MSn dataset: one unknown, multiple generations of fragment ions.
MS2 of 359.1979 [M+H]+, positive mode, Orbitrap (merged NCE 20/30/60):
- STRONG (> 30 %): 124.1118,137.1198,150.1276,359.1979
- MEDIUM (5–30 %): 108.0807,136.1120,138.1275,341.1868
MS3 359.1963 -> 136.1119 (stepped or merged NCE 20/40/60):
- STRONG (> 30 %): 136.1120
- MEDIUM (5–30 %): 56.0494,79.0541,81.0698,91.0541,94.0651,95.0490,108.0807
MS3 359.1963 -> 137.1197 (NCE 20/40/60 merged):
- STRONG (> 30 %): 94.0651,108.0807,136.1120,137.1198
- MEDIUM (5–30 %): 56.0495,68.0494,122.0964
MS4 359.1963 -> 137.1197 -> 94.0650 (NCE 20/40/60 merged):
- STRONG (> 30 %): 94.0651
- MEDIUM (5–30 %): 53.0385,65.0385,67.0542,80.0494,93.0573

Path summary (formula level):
C20H27N2O4+ -(C11H13NO4)-> C9H14N+
C20H27N2O4+ -(C11H12NO4)-> C9H15N+ -(C3H7)-> C6H8N+
formula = C20H26N2O4
smiles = CC(Oc1ccc2c(c1)OCO2)C(=O)N1CC(N2CC3CCCC3C2)C1
